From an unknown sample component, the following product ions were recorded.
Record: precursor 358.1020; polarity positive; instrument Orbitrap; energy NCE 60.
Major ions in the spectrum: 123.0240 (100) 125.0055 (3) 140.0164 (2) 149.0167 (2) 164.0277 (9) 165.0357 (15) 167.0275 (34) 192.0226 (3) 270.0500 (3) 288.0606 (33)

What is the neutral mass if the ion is [M+H]+? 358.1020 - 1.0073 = 357.0947 Da.
formula_candidates=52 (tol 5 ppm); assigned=C18H16FN3O2S; error=0.0 ppm; rdbe=12
Major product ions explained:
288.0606 C14H11FN3OS+, loss of C4H6O
270.0500 C14H9FN3S+, loss of C4H8O2
192.0226 C8H6N3OS+, loss of C10H11FO
164.0277 C7H6N3S+, loss of C11H11FO2
123.0240 C7H4FO+, loss of C11H13N3OS
Pieces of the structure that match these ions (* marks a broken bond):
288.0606 *Nc1nc2ccc(NC(=O)c3ccccc3F)cc2s1
164.0277 *Nc1ccc2nc(N*)sc2c1
123.0240 *C(=O)c1ccccc1F
The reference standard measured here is N-[2-(butyrylamino)-1,3-benzothiazol-6-yl]-2-fluorobenzamide, C18H16FN3O2S, CCCC(=O)Nc1nc2ccc(NC(=O)c3ccccc3F)cc2s1.
